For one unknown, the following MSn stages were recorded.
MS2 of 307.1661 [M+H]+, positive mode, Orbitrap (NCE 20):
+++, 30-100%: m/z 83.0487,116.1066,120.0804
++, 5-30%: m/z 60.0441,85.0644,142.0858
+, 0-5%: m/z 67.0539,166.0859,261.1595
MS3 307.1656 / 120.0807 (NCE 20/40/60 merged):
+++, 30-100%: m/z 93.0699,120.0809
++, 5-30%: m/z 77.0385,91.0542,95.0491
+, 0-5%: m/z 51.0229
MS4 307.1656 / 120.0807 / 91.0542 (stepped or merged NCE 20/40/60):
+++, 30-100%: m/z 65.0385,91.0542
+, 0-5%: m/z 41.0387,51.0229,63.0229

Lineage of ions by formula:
C16H23N2O4+, minus C8H13NO4 gives C8H10N+, minus CH3N gives C7H7+
{"formula": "C16H22N2O4", "smiles": "Cc1cccc(C(NC(=O)N(C)C2CCOCC2)C(=O)O)c1"}
